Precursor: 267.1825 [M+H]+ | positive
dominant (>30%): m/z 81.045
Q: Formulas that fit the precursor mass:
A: C11H27N2O3P (-2.7 ppm), C12H27ClN2O2 (-3.3 ppm), C13H22N4O2 (+3.6 ppm); 7 CHNOPSFCl formulas within 10 ppm
Q: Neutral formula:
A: C13H22N4O2
Q: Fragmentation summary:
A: 81.045 C4H5N2+
Q: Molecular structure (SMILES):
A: C1CCN(Cc2ccn(C(C)C)n2)CC1(O)C(N)=O
Q: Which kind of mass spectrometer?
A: Bruker timsTOF Pro 2
Q: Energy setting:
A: 60 eV
Q: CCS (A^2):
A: 162.6
